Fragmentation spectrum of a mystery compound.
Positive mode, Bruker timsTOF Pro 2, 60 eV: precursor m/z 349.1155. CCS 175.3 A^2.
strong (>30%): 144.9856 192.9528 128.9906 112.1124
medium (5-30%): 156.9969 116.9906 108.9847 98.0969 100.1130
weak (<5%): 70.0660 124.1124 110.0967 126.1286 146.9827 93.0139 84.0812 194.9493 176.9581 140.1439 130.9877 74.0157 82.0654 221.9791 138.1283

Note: [M+H]+ assumed; M = 349.1155 - 1.0073 = 348.1082 Da.
Searched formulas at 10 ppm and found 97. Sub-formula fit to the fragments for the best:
C10H19F3N4O4S +0.9 ppm, 69%
C15H22ClFN2O2S +2.2 ppm, 96%
C14H22FN2O3PS +2.7 ppm, 93%
Best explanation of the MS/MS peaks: C15H22ClFN2O2S (+2.2 ppm, RDBE 5).
Annotated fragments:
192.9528 C6H3ClFO2S+, loss of C9H20N2
128.9906 C6H3ClF+, loss of C9H20N2O2S
112.1124 C7H14N+, loss of C8H9ClFNO2S
100.1130 C6H14N+, loss of C9H9ClFNO2S
98.0969 C6H12N+, loss of C9H11ClFNO2S
Compound: 4-chloro-2-fluoro-N-[3-(4-methylpiperidin-1-yl)propyl]benzene-1-sulfonamide. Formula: C15H22ClFN2O2S. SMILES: c1(S(=O)(=O)NCCCN2CCC(C)CC2)ccc(Cl)cc1F.
Isomers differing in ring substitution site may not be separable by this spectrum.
